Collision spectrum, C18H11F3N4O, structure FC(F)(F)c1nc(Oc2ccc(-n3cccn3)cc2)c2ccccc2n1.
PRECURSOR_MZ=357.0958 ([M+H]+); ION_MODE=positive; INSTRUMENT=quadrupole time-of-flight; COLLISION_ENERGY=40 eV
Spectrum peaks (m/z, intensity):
**big peaks (>30%)** 116.0498 143.0608 209.0528 317.0831 357.0962
**mid-size peaks (5-30%)** 89.0386 142.0529 189.0463 289.0712 290.0716 297.0765 337.0888
Collision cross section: 185.7
